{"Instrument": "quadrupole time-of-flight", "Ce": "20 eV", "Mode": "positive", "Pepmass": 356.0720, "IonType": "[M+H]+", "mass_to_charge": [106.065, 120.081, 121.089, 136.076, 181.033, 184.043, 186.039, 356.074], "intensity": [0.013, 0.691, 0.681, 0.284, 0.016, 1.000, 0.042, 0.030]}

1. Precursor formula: C16H19ClNO4S+
2. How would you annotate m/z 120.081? C8H10N+
3. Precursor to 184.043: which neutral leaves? C8H9ClO2
4. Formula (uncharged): C16H18ClNO4S
5. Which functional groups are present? methoxy; aniline nitrogen; sulfonamide; benzene ring; aryl chloride
6. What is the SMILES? COc1cc(S(=O)(=O)Nc2cccc(C)c2C)c(OC)cc1Cl
